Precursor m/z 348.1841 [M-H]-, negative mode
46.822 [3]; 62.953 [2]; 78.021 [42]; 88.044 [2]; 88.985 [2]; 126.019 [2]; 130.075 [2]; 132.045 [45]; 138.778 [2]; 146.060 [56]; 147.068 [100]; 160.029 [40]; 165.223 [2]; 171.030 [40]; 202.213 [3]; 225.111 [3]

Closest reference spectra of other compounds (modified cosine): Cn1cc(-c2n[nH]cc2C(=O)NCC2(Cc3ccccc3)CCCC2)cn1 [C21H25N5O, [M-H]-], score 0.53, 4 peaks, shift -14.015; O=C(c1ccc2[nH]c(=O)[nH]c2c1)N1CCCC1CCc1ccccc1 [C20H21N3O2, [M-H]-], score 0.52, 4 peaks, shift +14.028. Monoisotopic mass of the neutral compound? 349.1903. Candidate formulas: C9H26ClF2N9O (-0.9 ppm), C17H32FNOS2 (+1.3 ppm), C20H23N5O (+3.2 ppm), C19H27NO5 (+7.0 ppm), C14H28FN5O2S (-9.7 ppm); 28 CHNOPSFCl formulas within 10 ppm. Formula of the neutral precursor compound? C20H23N5O. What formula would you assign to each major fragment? 147.068 C7H7N4-. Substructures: amide, tertiary amine, benzene ring, pyridine, piperidine. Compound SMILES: Cc1nc2ccc(NC(=O)C3CCCCN3Cc3ccccc3)cn2n1. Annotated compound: 1-benzyl-N-{2-methyl-[1,2,4]triazolo[1,5-a]pyridin-6-yl}piperidine-2-carboxamide. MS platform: Bruker timsTOF Pro 2. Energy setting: 60 eV. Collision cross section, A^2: 204.3.
